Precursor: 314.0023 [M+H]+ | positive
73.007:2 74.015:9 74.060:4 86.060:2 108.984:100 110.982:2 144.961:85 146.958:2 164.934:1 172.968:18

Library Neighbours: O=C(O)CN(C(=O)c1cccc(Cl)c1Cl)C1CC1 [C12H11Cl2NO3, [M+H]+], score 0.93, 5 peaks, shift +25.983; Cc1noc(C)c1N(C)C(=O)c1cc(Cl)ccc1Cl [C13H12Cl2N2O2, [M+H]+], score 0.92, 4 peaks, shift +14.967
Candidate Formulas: C9H11Cl2FN3O2P (+0.1 ppm), C10H13Cl2NO4S (+2.5 ppm), C15H5FNO4P (+3.2 ppm), C10H6ClFN5O2P (+5.9 ppm), C9H2ClF2N7O2 (+7.6 ppm); 73 CHNOPSFCl formulas within 10 ppm
Formula: C10H13Cl2NO4S
Name: 3,4-dichloro-N,N-bis(2-hydroxyethyl)benzene-1-sulfonamide
Smiles: c1(Cl)cc(S(=O)(=O)N(CCO)CCO)ccc1Cl
Instrument: Bruker timsTOF Pro 2
Collision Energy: 60 eV
